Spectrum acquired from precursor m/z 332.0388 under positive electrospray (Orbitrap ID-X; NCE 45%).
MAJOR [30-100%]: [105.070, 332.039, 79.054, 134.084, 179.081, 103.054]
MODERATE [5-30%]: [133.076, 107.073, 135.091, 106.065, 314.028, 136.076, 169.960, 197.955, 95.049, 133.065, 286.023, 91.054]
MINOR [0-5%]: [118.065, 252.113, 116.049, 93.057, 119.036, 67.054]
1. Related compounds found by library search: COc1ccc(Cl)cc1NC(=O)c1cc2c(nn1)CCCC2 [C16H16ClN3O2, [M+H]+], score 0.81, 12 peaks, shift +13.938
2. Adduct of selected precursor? [M+H]+
3. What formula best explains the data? C15H14BrN3O
4. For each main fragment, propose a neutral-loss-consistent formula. 314.028 C15H13BrN3+, 135.091 C8H11N2+, 134.084 C8H10N2+, 133.076 C8H9N2+, 79.054 C6H7+
5. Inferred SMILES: O=C(Nc1ccccc1Br)c1cc2c(nn1)CCCC2
